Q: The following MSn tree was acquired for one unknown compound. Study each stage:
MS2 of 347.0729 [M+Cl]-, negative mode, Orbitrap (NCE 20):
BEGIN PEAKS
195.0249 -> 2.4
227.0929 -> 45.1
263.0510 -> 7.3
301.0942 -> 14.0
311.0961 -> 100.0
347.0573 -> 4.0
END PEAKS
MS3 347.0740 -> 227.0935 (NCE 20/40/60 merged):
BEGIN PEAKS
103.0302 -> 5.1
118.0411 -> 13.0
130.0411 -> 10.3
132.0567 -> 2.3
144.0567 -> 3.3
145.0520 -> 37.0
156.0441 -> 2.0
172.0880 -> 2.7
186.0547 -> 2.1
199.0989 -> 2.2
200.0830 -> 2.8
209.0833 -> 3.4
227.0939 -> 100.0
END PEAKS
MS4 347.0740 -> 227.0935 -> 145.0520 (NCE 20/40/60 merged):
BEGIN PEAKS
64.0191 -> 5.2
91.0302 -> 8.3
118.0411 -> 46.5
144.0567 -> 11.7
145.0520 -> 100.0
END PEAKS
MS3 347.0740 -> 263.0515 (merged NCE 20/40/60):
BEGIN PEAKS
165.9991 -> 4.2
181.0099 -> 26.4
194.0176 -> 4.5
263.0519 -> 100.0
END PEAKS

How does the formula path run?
C16H16ClN4OS- -(C4H5ClS)-> C12H11N4O- -(C5H6O)-> C7H5N4-
C16H16ClN4OS- -(CH7ClNO)-> C15H9N3S-
{"formula": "C16H16N4OS", "smiles": "OC(CNc1ncnc2ncccc12)(c1cccs1)C1CC1"}
